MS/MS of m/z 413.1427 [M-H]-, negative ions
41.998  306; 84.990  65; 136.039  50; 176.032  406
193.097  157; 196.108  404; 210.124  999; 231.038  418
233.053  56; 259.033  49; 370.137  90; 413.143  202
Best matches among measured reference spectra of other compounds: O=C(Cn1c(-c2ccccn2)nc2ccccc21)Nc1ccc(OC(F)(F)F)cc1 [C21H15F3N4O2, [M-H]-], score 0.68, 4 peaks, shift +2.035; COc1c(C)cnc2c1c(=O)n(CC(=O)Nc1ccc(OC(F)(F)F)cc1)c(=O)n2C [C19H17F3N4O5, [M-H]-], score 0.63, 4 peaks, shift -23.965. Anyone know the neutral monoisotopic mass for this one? 414.1515. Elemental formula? C18H21F3N4O4. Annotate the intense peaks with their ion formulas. 370.137 C17H19F3N3O3-; 84.990 CF3O-; 41.998 CNO-. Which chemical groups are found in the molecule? amide; imide; tertiary amine; urea; benzene ring; piperidine; trifluoromethyl. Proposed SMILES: CCN1CCC2(CC1)NC(=O)N(CC(=O)Nc1ccc(OC(F)(F)F)cc1)C2=O. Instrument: Orbitrap ID-X. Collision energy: 45% (normalized).
